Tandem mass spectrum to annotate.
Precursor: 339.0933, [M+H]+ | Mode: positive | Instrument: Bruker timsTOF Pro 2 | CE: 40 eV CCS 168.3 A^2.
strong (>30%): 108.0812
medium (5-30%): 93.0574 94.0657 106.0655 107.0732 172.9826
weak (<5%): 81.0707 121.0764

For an [M+H]+ ion, the uncharged species has mass 339.0933 - 1.0073 = 338.0860 Da.
Elemental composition C16H19ClN2O2S (+1.3 ppm, RDBE 8), picked from 101 formulas within 10 ppm.
Fragments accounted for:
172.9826 C7H6ClOS+, loss of C9H14N2O
121.0764 C7H9N2+, loss of C9H11ClO2S
108.0812 C7H10N+, loss of C9H10ClNO2S
107.0732 C7H9N+, loss of C9H11ClNO2S
106.0655 C7H8N+, loss of C9H12ClNO2S
94.0657 C6H8N+, loss of C10H12ClNO2S
93.0574 C6H7N+, loss of C10H13ClNO2S
The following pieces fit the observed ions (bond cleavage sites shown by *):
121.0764 *NCc1ccc(C)nc1
108.0812 *Cc1ccc(C)nc1
107.0732 *Cc1ccc(C)nc1
106.0655 *Cc1ccc(C)nc1
Conclusion: {[3-chloro-5-(ethanesulfonyl)phenyl]methyl}[(6-methylpyridin-3-yl)methyl]amine, C16H19ClN2O2S, O=S(=O)(CC)c1cc(Cl)cc(CNCc2ccc(C)nc2)c1.
